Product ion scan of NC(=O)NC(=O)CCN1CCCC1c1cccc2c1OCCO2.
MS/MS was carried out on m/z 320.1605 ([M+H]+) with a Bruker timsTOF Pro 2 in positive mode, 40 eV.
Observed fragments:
large (> 30 %):
149.060 [C9H9O2+], 189.092 [C12H13O2+]
medium (5–30 %):
117.070 [C9H9+], 121.040 [C6H5N2O+], 133.065 [C9H9O+], 145.065 [C10H9O+], 174.068, 201.091 [C13H13O2+], 218.118 [C13H16NO2+]
small (≤ 5 %):
115.054 [C9H7+], 163.075 [C10H11O2+]
Ion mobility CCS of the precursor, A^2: 171.3
